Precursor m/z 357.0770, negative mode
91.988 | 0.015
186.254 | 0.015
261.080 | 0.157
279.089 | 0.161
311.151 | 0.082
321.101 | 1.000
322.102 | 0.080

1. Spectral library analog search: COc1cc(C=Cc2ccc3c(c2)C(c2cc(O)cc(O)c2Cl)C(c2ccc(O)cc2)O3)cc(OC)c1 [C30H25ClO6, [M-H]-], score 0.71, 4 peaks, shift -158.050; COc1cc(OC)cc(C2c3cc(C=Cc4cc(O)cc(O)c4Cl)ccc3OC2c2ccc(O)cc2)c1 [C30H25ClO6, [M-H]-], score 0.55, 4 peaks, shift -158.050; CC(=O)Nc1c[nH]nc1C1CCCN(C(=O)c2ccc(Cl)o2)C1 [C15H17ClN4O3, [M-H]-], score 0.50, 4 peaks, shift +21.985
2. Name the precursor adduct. [M+Cl]-
3. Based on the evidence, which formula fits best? C16H19ClN2O3
4. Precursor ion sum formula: C16H19Cl2N2O3-
5. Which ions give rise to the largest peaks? 321.101 C16H18ClN2O3-, 279.089 C14H16ClN2O2-, 261.080 C14H14ClN2O-
6. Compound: (2R,4R)-1-acetyl-N-[1-(3-chlorophenyl)cyclopropyl]-4-hydroxypyrrolidine-2-carboxamide
7. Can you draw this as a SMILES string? CC(=O)N1CC(O)CC1C(=O)NC1(c2cccc(Cl)c2)CC1
8. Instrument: Bruker timsTOF Pro 2
9. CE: 20 eV
10. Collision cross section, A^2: 261.7
